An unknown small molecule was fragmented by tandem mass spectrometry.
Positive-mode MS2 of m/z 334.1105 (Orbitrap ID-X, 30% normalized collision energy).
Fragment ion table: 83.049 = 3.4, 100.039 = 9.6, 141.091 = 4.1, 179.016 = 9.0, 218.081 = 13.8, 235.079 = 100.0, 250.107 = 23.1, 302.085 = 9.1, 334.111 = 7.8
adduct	[M+H]+
neutral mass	333.1035
precursor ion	C17H20NO4S+
fragments	302.085 C16H16NO3S+, 250.107 C13H16NO4+, 235.079 C13H15O2S+, 218.081 C12H12NO3+, 179.016 C9H7O2S+, 141.091 C8H13O2+, 100.039 C4H6NO2+, 83.049 C5H7O+
neutral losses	CH4O (methanol) to 302.085
formula	C17H19NO4S
rdbe	9
groups	ester, ketone, methoxy, thiophene
smiles	COC(=O)C1=C(N)OC2=C(C(=O)CC(C)(C)C2)C1c1cccs1
